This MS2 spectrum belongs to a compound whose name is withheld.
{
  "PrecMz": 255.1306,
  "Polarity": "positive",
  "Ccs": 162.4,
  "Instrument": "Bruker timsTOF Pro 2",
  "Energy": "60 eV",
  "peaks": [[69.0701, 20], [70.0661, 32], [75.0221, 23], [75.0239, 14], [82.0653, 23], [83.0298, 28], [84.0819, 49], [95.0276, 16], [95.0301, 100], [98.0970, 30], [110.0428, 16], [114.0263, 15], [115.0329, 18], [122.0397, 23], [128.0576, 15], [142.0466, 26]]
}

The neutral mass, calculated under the [M+H]+ assumption, is 255.1306 - 1.0073 = 254.1233 Da.
For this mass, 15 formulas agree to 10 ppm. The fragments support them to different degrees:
C13H16F2N2O +1.0 ppm, 71%
C10H17F3N2O2 -3.5 ppm, 62%
C16H15FN2 +5.5 ppm, 36%
C13H19FN2S -7.8 ppm, 40%
C13H16F2N2O accounts for the largest share of fragment intensity and is selected (+1.0 ppm, RDBE 6).
Breaking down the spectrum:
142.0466 C7H6F2N+, loss of C6H11NO
122.0397 C7H5FN+, loss of C6H12FNO
98.0970 C6H12N+, loss of C7H5F2NO
84.0819 C5H10N+, loss of C8H7F2NO
70.0661 C4H8N+, loss of C9H9F2NO; pyrrolinium (proline/pyrrolidine immonium)
Output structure NCC1CCN(C(=O)Cc2cccc(F)c2F)C1, formula C13H16F2N2O.
